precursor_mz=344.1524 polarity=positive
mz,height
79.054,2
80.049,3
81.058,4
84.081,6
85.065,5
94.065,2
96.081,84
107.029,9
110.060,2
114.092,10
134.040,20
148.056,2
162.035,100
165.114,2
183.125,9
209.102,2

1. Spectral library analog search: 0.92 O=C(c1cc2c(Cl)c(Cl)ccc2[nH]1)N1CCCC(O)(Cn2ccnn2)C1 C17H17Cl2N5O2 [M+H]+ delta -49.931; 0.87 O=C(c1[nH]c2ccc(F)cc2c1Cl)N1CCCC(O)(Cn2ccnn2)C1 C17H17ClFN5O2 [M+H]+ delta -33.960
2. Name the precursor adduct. [M+H]+
3. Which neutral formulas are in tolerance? C11H24Cl2FN7 (-0.9 ppm), C17H18FN5O2 (+2.0 ppm), C10H26N5O4PS (+2.4 ppm), C14H24F3NO3S (+6.5 ppm), C15H26N3O2PS (-9.4 ppm); 51 CHNOPSFCl formulas within 10 ppm
4. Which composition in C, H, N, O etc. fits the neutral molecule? C17H18FN5O2
5. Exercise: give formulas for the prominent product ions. 162.035 C9H5FNO+, 134.040 C8H5FN+, 114.092 C6H12NO+, 96.081 C6H10N+, 85.065 C5H9O+, 84.081 C5H10N+
6. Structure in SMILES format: O=C(c1cc2cc(F)ccc2[nH]1)N1CCCC(O)(Cn2ccnn2)C1
7. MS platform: Bruker timsTOF Pro 2
8. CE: 40 eV
9. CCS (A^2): 180.6
